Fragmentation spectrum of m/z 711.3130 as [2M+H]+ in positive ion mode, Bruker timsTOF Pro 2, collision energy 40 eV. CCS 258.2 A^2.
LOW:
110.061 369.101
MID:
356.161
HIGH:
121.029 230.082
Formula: C19H21N3O4
Fragments: 356.161 C19H22N3O4+; 230.082 C13H12NO3+; 121.029 C7H5O2+; 110.061 C6H8NO+
Smiles: Cc1cc(CN(C)C(=O)c2ccc(OCc3c(C)noc3C)cc2)no1
